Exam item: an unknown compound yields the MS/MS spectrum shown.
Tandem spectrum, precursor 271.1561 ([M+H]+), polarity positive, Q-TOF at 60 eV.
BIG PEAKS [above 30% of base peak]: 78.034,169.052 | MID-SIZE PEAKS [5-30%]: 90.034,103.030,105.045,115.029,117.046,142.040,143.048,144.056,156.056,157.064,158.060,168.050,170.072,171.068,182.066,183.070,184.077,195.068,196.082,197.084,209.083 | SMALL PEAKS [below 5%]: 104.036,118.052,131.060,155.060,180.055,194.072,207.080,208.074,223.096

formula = C15H18N4O
smiles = n1c(N2CCCC(OCC)C2)c(C#N)n2ccccc12
